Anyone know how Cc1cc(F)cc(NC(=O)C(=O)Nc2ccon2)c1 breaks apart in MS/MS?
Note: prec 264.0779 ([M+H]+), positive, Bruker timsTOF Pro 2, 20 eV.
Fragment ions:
85.0407 29
111.0196 100
124.0570 12
126.0721 34
152.0514 40
180.0454 3
246.0671 3
264.0786 7
